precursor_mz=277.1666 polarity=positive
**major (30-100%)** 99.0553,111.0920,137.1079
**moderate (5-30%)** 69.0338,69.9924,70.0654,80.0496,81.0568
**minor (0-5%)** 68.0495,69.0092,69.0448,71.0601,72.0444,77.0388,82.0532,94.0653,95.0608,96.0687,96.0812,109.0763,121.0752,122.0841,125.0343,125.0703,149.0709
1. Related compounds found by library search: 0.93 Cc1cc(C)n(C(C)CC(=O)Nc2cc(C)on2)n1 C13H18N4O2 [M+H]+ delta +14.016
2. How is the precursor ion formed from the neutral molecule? [M+H]+
3. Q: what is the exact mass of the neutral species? 276.1586
4. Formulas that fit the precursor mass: C14H20N4O2 (+2.5 ppm), C13H25ClN2O2 (-4.1 ppm), C14H28OS2 (+4.2 ppm), C9H20F4N4O (+7.2 ppm), C11H24N4O2S (-9.7 ppm); 9 CHNOPSFCl formulas within 10 ppm
5. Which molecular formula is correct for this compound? C14H20N4O2
6. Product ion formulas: 137.1079 C8H13N2+, 111.0920 C6H11N2+, 99.0553 C4H7N2O+, 80.0496 C5H6N+, 69.0338 C4H5O+
7. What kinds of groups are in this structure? amide, pyrazole
8. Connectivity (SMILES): Cc1cc(NC(=O)CC(C)n2nc(C)c(C)c2C)no1
9. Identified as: N-(5-methyl-1,2-oxazol-3-yl)-3-(3,4,5-trimethyl-1H-pyrazol-1-yl)butanamide
10. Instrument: Bruker timsTOF Pro 2
11. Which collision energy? 60 eV
12. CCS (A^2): 166.4
